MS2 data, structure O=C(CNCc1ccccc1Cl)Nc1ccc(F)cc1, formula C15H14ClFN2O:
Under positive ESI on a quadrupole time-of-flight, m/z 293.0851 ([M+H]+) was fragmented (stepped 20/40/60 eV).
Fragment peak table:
- s, 30-100%: 125.0160
- m, 5-30%: 89.0390 [C7H5+]; 99.0002; 154.0427
- w, 0-5%: 90.0465 [C7H6+]; 236.0637; 293.0855 [C15H15ClFN2O+]
CCS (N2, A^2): 166.6
